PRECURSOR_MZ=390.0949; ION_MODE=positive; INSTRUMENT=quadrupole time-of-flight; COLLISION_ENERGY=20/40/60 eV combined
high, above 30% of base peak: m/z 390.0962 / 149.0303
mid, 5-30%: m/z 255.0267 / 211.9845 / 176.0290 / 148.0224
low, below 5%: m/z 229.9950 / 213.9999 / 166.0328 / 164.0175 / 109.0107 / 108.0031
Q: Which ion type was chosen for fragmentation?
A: [M+H]+
Q: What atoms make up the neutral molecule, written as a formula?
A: C18H19N3O3S2
Q: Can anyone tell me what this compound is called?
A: 2-(N-methyl-2-methyl-1,3-benzothiazole-6-sulfonamido)-N-(4-methylphenyl)acetamide
Q: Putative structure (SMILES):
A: Cc1ccc(NC(=O)CN(C)S(=O)(=O)c2ccc3nc(C)sc3c2)cc1
